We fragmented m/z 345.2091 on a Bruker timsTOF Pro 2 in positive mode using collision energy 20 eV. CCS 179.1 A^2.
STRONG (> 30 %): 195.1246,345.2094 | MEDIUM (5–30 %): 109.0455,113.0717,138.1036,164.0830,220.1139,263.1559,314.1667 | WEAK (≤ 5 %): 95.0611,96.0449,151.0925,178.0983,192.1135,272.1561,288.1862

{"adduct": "[M+H]+", "formula": "C19H25FN4O", "smiles": "CC(CCc1ccccc1F)NC1CC(=O)N(C)C1c1ccnn1C"}
